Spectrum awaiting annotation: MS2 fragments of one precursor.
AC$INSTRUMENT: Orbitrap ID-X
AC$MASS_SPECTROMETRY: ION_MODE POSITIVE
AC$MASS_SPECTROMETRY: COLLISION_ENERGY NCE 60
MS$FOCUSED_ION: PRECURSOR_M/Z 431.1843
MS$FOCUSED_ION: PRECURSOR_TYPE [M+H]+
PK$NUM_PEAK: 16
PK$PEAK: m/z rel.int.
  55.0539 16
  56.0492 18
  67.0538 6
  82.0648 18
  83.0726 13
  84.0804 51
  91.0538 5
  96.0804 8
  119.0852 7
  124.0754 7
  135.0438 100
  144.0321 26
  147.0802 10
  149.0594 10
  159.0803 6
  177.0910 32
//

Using [M+H]+, the arithmetic 431.1843 - 1.0073 gives 430.1770 Da for M.
Accurate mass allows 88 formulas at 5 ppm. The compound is C22H27ClN4O3 (-0.3 ppm, 11 rings plus double bonds).
Which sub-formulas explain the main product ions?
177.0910 C11H13O2+, loss of C11H15ClN4O
149.0594 C9H9O2+, loss of C13H19ClN4O
144.0321 C5H7ClN3+, loss of C17H21NO3
135.0438 C8H7O2+, loss of C14H21ClN4O
84.0804 C5H10N+, loss of C17H18ClN3O3; tetrahydropyridinium (piperidine type)
83.0726 C5H9N+, loss of C17H19ClN3O3
82.0648 C5H8N+, loss of C17H20ClN3O3
56.0492 C3H6N+, loss of C19H22ClN3O3
55.0539 C4H7+, loss of C18H21ClN4O3
The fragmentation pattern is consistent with CN(c1ncc(Cl)cn1)C1CCN(C(=O)COc2cccc3c2OC(C)(C)C3)CC1, formula C22H27ClN4O3.
